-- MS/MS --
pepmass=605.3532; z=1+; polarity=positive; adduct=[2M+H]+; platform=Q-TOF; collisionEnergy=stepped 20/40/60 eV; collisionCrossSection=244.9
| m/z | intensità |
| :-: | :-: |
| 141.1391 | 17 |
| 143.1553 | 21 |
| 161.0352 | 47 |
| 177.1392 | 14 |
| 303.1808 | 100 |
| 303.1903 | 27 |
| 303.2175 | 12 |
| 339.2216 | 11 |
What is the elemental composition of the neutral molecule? C16H22N4O2
Best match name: 2-ethyl-1-[3-(furan-3-yl)-1H-pyrazole-5-carbonyl]-4-methyl-1,4-diazepane
Elucidated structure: C1CCN(C)CC(CC)N1C(=O)c1cc(-c2ccoc2)n[nH]1
